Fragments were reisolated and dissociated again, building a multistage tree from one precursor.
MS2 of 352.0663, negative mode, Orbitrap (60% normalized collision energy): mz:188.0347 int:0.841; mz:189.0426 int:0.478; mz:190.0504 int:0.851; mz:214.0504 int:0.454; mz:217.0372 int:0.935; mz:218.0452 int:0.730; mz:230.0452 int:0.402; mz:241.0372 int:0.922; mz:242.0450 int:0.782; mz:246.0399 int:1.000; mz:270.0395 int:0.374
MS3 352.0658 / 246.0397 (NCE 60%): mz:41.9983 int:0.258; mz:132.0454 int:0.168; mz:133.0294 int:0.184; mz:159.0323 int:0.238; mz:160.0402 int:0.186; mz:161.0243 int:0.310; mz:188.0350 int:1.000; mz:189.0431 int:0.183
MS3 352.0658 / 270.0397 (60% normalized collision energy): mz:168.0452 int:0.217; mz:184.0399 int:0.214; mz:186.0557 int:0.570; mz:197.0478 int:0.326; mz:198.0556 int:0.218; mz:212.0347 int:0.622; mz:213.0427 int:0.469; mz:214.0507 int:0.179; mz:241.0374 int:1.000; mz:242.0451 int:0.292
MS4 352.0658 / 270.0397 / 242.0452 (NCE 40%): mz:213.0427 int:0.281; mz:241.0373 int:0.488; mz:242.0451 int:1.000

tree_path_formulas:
C15H14NO9-, minus C3H6O4 gives C12H8NO5-
C15H14NO9-, minus CH6O4 gives C14H8NO5-, minus CO gives C13H8NO4-
Q: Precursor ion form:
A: [M+HCOO]-
Q: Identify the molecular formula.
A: C14H13NO7
Q: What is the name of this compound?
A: Narciclasine
Q: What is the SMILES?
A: Oc1c2c(cc3c1C(=O)NC1C3=CC(O)C(O)C1O)OCO2
